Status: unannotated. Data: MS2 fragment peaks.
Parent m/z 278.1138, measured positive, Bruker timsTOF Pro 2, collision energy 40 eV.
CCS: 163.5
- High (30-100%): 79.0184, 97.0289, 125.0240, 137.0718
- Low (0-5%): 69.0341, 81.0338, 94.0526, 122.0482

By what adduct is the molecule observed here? [M+H]+. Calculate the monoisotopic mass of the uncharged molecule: 277.1063. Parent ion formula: C13H16N3O4+. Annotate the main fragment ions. 137.0718 C7H9N2O+; 125.0240 C6H5O3+; 122.0482 C6H6N2O+; 97.0289 C5H5O2+; 79.0184 C5H3O+. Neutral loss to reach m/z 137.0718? C6H7NO3. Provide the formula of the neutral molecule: C13H15N3O4. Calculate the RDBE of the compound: 8. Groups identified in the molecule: carboxylic acid; amide; furan; pyrazole. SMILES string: CC(C)c1cc(C(=O)NCc2ccc(C(=O)O)o2)n[nH]1.
